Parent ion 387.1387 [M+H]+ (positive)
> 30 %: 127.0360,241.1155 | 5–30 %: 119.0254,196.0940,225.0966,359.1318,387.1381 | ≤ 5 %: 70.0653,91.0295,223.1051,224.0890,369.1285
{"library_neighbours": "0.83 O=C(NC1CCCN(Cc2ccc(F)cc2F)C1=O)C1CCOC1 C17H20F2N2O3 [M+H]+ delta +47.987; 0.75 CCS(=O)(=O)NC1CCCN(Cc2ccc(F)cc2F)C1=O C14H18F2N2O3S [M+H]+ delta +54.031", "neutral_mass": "386.1303", "formula": "C18H16F2N6O2", "precursor_ion": "C18H17F2N6O2+", "fragments": "241.1155 C12H15F2N2O+; 224.0890 C12H12F2NO+; 196.0940 C11H12F2N+", "groups": "amide; lactam; benzene ring; pyridine; aryl fluoride", "smiles": "O=C(NC1CCCN(Cc2ccc(F)cc2F)C1=O)c1ccc2[nH]nnc2n1", "name": "N-{1-[(2,4-difluorophenyl)methyl]-2-oxopiperidin-3-yl}-1H-[1,2,3]triazolo[4,5-b]pyridine-5-carboxamide", "instrument": "Bruker timsTOF Pro 2", "collision_energy": "20/40/60 eV combined", "ccs": "191.7"}
